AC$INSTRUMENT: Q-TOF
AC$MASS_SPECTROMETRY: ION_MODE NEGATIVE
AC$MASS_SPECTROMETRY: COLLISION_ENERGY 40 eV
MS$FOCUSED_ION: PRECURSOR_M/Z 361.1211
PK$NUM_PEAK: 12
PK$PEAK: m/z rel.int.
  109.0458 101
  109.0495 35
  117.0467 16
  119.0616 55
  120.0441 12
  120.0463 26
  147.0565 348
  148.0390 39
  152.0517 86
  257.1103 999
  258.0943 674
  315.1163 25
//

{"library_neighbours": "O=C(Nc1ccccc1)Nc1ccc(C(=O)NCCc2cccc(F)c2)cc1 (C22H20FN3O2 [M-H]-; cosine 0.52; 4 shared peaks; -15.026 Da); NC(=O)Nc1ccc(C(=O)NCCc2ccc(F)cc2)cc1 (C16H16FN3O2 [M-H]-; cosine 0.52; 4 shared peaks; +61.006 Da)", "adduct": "[M+HCOO]-", "formula": "C17H17FN2O3", "smiles": "c1c(C(=O)NCc2cccc(OCC(N)=O)c2)ccc(F)c1C"}
